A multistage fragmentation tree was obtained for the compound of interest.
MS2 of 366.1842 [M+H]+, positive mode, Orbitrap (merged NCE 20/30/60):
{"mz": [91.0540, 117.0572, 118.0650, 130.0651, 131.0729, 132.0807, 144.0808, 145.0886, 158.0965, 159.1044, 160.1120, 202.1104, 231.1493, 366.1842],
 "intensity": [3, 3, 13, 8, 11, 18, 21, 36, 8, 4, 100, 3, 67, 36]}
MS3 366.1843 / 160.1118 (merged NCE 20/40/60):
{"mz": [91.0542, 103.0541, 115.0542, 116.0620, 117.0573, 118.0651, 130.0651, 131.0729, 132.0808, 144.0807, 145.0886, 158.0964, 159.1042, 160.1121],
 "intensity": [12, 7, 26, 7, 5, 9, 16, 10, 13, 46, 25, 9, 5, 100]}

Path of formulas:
C18H28N3O3S+, minus C7H14N2O3S gives C11H14N+
Determine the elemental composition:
C18H27N3O3S
Candidate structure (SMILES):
CN(C)c1ccc(C2(C(=O)NCCN3CCS(=O)(=O)CC3)CC2)cc1
